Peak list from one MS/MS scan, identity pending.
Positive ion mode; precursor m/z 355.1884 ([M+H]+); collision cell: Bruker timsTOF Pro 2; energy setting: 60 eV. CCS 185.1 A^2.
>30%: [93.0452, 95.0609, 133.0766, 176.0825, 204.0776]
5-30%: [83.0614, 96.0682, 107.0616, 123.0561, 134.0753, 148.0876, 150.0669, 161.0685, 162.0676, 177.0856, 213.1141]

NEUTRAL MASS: 354.1804
PRECURSOR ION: C18H23N6O2+
FORMULA: C18H22N6O2
SMILES: Cc1ccnc(C(=O)NC2CCC(=O)N(C3CC3)C2c2nccn2C)n1
